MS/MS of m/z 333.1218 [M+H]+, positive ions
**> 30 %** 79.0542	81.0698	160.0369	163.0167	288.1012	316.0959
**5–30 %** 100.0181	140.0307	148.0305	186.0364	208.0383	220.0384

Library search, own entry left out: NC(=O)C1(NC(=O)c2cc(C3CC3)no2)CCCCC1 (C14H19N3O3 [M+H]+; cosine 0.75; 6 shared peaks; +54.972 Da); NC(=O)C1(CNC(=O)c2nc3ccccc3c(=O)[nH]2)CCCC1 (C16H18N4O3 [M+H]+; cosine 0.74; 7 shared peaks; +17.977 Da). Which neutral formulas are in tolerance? C15H16F4N2O2 (-0.8 ppm), C14H17N6O2P (-1.6 ppm), C15H17ClN6O (-2.1 ppm), C8H22ClN6O4P (+5.0 ppm); 41 CHNOPSFCl formulas within 5 ppm. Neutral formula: C15H16F4N2O2. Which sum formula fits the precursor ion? C15H17F4N2O2+. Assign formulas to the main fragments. 316.0959 C15H14F4NO2+, 288.1012 C14H14F4NO+, 220.0384 C9H6F4NO+, 208.0383 C8H6F4NO+, 163.0167 C7H3F4+, 160.0369 C7H5F3N+, 81.0698 C6H9+, 79.0542 C6H7+. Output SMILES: NC(=O)C1(CNC(=O)C(F)(F)c2c(F)cccc2F)CCCC1. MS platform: Orbitrap ID-X, MSn scans merged into one pseudo-MS2. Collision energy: NCE 15/20/40/60 merged.
